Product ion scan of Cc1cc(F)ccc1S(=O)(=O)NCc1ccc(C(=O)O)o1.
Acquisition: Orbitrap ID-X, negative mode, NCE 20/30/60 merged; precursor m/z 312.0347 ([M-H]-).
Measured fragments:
77.965:3[NO2S-] 78.973:7[HNO2S-] 79.981:9[H2NO2S-] 124.057:16 173.008:2[C7H6FO2S-] 188.019:100[C7H7FNO2S-] 268.045:4[C12H11FNO3S-]
